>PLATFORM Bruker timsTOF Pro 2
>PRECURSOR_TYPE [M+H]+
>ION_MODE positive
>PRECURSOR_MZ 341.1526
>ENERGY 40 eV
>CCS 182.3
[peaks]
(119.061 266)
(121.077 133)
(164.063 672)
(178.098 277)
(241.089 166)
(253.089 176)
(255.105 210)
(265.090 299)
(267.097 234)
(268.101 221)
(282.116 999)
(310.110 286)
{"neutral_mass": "340.1448", "precursor_ion": "C17H18FN6O+", "fragments": "282.116 C15H13FN5+, 265.090 C15H10FN4+, 164.063 C8H7FN3+", "formula": "C17H17FN6O", "smiles": "CN1C(=O)CC(Nc2ncnc3ccc(F)cc23)C1c1ccnn1C", "name": "(4R,5R)-4-[(6-fluoroquinazolin-4-yl)amino]-1-methyl-5-(1-methyl-1H-pyrazol-5-yl)pyrrolidin-2-one"}
